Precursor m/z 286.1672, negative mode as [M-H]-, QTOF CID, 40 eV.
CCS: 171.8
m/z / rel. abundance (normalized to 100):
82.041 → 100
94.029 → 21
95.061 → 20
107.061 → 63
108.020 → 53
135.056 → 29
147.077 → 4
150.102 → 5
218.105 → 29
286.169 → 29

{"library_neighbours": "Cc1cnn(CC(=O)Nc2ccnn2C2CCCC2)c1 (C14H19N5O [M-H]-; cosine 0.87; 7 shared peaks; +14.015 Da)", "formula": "C15H21N5O", "fragments": "108.020 C4H2N3O-; 107.061 C6H7N2-; 82.041 C3H4N3-", "smiles": "Cc1cc(C)n(CC(=O)Nc2ccnn2C2CCCC2)n1", "name": "N-(1-cyclopentyl-1H-pyrazol-5-yl)-2-(3,5-dimethyl-1H-pyrazol-1-yl)acetamide"}
